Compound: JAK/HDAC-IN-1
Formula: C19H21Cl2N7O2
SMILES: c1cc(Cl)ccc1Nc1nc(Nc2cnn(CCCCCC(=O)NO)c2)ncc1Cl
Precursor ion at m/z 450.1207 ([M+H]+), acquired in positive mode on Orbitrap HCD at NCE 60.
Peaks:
69.070, int 33 "C5H9+" | 135.092, int 6 "C8H11N2+" | 203.025, int 7 | 212.998, int 25 | 224.999, int 11 | 237.994, int 17 "C10H6Cl2N3+" | 255.020, int 18 "C10H9Cl2N4+" | 267.020, int 100 | 279.020, int 8 | 294.031, int 20 | 304.016, int 6 | 321.042, int 7 "C13H11Cl2N6+"
